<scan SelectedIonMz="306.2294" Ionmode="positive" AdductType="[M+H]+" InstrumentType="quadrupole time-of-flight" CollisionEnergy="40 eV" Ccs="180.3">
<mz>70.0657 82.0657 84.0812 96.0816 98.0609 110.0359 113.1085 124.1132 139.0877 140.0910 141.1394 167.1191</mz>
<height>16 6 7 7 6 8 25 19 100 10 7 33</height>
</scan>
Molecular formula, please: C16H27N5O
Tentative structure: CC(C)Cn1cc(NC(=O)N2CCC(N3CCCC3)C2)cn1
